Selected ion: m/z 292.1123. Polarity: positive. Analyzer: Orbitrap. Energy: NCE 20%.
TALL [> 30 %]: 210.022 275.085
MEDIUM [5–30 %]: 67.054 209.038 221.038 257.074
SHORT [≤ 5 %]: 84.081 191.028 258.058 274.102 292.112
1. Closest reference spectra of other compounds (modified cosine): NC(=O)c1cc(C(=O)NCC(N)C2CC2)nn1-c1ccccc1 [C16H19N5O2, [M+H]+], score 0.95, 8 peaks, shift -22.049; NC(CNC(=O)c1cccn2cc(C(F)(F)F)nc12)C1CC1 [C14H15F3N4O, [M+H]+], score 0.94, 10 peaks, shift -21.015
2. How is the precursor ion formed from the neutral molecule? [M+H]+
3. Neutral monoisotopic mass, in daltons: 291.1041
4. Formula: C14H17N3O2S
5. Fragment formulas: 275.085 C14H15N2O2S+; 258.058 C14H12NO2S+; 257.074 C14H13N2OS+; 221.038 C10H9N2O2S+; 209.038 C9H9N2O2S+; 67.054 C5H7+
6. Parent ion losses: H3N (ammonia) to 275.085
7. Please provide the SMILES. Cc1ccc(-c2nc(C(=O)NCC(N)C3CC3)cs2)o1
